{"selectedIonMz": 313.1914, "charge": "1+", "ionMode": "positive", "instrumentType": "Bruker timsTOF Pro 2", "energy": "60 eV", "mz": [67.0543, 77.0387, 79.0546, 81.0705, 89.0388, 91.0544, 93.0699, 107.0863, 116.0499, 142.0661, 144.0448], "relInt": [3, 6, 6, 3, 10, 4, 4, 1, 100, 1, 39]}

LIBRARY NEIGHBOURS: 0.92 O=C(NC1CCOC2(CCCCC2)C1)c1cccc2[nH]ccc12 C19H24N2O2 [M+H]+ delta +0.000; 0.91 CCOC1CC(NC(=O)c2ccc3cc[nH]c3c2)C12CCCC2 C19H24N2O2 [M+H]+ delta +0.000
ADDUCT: [M+H]+
FORMULA: C19H24N2O2
DIAGNOSTIC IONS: 77.0387 = phenyl
SMILES: O=C(NC1CCOC2(CCCCC2)C1)c1cccc2cc[nH]c12
NAME: N-{1-oxaspiro[5.5]undecan-4-yl}-1H-indole-7-carboxamide
